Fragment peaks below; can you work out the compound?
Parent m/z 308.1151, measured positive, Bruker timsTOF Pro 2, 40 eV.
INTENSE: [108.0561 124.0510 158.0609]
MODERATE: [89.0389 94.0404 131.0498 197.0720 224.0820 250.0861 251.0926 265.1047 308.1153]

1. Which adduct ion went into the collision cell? [M+H]+
2. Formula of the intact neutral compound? C16H13N5O2
3. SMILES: Cn1cncc1-c1noc(-c2cc3ccccc3c(=O)n2C)n1
4. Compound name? 2-methyl-3-[3-(1-methyl-1H-imidazol-5-yl)-1,2,4-oxadiazol-5-yl]-1,2-dihydroisoquinolin-1-one
